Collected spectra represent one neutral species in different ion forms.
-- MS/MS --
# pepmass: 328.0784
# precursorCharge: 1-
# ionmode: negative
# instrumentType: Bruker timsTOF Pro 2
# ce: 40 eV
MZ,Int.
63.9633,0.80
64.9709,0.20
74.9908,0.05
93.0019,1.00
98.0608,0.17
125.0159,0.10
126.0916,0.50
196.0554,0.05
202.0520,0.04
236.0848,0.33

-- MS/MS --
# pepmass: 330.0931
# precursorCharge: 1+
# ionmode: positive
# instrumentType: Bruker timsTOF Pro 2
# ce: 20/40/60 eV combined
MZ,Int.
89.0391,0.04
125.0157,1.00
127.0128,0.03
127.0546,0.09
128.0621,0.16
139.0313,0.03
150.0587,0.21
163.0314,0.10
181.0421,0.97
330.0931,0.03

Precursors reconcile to 329.0857 from 328.0784 as [M-H]-; 329.0858 from 330.0931 as [M+H]+.
1. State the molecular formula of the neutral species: C15H20ClNO3S
2. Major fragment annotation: from the [M-H]- precursor, 236.0848 C13H15ClNO-, 126.0916 C7H12NO-, 93.0019 C2H5O2S-, 64.9709 HO2S-, 63.9633 O2S-
3. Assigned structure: CC1C(NC(=O)CCCc2ccc(Cl)cc2)CCS1(=O)=O
